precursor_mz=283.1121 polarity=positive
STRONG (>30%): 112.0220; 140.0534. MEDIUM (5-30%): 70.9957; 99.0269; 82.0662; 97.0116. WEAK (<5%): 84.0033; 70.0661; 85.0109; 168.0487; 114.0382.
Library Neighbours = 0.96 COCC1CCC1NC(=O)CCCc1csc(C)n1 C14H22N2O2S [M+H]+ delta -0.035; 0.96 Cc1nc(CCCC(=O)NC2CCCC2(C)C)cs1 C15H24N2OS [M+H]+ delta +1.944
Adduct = [M+H]+
Formula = C13H18N2O3S
Diagnostic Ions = 70.0661 = pyrrolinium (proline/pyrrolidine immonium)
Smiles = OC(=O)C1CCCN1C(=O)CCCc1csc(C)n1
Name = (2R)-1-[4-(2-methyl-1,3-thiazol-4-yl)butanoyl]pyrrolidine-2-carboxylic acid
Instrument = Bruker timsTOF Pro 2
Collision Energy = 60 eV
Ccs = 160.2
